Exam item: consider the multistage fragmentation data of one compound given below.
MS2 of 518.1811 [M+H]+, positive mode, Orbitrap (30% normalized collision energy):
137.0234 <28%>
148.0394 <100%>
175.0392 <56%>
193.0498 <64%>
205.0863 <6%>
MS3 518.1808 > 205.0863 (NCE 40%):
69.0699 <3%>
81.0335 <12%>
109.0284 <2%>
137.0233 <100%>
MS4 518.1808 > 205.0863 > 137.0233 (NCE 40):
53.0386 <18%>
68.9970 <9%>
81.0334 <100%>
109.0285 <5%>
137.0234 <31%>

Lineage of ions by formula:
C29H28NO8+ -(C17H15NO5)-> C12H13O3+ -(C5H8)-> C7H5O3+
1. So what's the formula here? C29H27NO8
2. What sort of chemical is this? Benzophenones
3. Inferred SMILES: O=C(O)CCc1cc(C(=O)c2ccc(OC3CCCC3)cc2O)ccc1OCc1ccc2c(=O)[nH]oc2c1
